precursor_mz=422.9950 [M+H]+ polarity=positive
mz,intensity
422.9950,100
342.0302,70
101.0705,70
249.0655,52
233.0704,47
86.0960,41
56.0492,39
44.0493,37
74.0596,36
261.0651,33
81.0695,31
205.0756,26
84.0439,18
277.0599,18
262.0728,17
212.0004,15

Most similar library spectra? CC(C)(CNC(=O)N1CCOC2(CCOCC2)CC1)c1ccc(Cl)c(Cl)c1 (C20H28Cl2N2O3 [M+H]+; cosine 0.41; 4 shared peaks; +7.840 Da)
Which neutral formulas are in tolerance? C11H14Cl2F5O5P (+0.3 ppm), C16H10N2O8S2 (-0.3 ppm), C17H15Cl2F2O2PS (+0.4 ppm), C19H10Cl2F2N2OS (+4.3 ppm), C16H7FN2O9S (+5.0 ppm); 151 CHNOPSFCl formulas within 5 ppm
Write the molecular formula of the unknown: C16H10N2O8S2
Precursor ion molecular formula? C16H11N2O8S2+
What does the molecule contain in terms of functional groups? ketone, sulfonic acid, benzene ring, indole
Library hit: Indigotindisulfonic acid
SMILES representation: c1cc2c(cc1S(=O)(=O)O)C(=O)C(c1[nH]c3ccc(S(=O)(=O)O)cc3c1O)=N2
Instrument: Orbitrap ID-X
CE: merged NCE 20/45/60
